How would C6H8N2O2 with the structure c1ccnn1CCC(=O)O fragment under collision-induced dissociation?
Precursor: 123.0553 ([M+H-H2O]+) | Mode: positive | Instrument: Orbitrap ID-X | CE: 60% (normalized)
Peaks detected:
> pic 81.0445 / 8
> pic 69.0444 / 26
> pic 55.0176 / 100
> pic 54.0336 / 7
> pic 53.0384 / 3
> pic 52.0180 / 3
> pic 42.0337 / 3
